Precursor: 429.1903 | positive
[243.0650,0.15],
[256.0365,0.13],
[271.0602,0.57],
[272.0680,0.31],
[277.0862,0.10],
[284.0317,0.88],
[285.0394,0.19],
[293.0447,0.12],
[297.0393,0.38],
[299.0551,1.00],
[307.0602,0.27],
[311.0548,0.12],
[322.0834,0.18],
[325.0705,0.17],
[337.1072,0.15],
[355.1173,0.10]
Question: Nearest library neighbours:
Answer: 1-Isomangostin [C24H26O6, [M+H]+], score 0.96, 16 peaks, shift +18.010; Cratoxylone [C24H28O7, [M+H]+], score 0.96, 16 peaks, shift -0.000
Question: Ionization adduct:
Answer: [M+H]+
Question: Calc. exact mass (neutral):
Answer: 428.1835
Question: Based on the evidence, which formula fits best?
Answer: C24H28O7
Question: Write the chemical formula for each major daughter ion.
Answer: 299.0551 C16H11O6+, 297.0393 C16H9O6+, 284.0317 C15H8O6+, 272.0680 C15H12O5+, 271.0602 C15H11O5+
Question: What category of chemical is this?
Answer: Benzopyrans / 1-benzopyrans
Question: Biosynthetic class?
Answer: Shikimates and Phenylpropanoids / Xanthones
Question: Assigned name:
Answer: Garcinone d
Question: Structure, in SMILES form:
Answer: COc1c(O)cc2oc3cc(O)c(CC=C(C)C)c(O)c3c(=O)c2c1CCC(C)(C)O
Question: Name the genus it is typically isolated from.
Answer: Garcinia
Question: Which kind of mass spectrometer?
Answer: Orbitrap ID-X
Question: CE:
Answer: NCE 60%
